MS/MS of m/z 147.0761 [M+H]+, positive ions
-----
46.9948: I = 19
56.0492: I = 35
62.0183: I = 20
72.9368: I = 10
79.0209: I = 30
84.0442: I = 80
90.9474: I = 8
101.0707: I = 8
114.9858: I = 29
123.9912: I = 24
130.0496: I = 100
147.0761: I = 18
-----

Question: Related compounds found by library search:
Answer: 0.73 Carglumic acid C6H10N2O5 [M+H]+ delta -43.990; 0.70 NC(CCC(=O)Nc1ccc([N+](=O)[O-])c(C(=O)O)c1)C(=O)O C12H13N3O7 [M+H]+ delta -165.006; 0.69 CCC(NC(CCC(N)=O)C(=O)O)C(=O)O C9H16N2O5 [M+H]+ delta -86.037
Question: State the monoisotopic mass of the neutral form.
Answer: 146.0691
Question: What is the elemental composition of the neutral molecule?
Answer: C5H10N2O3
Question: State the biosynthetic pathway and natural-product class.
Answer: Amino acids and Peptides; Small peptides; Aminoacids
Question: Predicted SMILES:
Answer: NC(=O)CCC(N)C(=O)O
Question: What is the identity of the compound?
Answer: glutamine
Question: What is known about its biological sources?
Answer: Caenorhabditis elegans, Homo sapiens, Solanum lycopersicum, among others
Question: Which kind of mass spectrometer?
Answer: Orbitrap ID-X
Question: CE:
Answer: merged NCE 15/20/60
